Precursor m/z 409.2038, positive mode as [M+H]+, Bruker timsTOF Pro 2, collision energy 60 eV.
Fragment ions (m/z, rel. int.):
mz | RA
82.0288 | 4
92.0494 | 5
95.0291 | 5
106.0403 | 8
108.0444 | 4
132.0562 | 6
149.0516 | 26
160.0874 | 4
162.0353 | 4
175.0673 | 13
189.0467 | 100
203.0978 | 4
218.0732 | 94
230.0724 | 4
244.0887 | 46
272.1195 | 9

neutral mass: 408.1962
precursor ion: C23H26FN4O2+
fragments: 272.1195 C15H15FN3O+; 244.0887 C13H11FN3O+; 218.0732 C11H9FN3O+; 189.0467 C10H6FN2O+; 132.0562 C7H6N3+; 106.0403 C5H4N3+; 95.0291 C6H4F+; 92.0494 C6H6N+
formula: C23H25FN4O2
rdbe: 13
smiles: Fc1ccc(Oc2ccnc(N3CCC(NCCOc4ccccc4)CC3)n2)cc1
